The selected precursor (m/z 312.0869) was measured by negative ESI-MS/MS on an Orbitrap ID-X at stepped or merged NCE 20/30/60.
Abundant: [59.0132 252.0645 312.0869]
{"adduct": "[M-H]-", "neutral_mass": "313.0950", "candidate_formulas": "C10H18ClF2N5S (+0.7 ppm), C11H24NO3PS2 (+2.1 ppm), C17H15NO5 (-2.7 ppm), C8H14F3N7OS (+2.9 ppm); 25 CHNOPSFCl formulas within 5 ppm", "formula": "C17H15NO5", "fragments": "59.0132 C2H3O2-", "diagnostic_ions": "59.0132 = acetate or sugar cross-ring ion", "rdbe": "11", "smiles": "CC(=O)OCCc1c(C)c2c(=O)[nH]c3ccccc3c2oc1=O"}
